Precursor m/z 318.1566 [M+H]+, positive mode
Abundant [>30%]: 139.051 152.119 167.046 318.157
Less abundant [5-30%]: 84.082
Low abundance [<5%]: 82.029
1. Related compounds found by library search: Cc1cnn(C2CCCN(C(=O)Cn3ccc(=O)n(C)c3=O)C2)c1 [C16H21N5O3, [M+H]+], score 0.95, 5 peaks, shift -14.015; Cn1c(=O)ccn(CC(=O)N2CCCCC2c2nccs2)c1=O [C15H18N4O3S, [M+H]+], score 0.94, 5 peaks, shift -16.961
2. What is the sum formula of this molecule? C15H19N5O3
3. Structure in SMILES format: Cn1c(=O)ccn(CC(=O)N2CCCC(n3cccn3)C2)c1=O
4. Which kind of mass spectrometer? Bruker timsTOF Pro 2
5. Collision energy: 20 eV
6. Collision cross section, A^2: 167.1
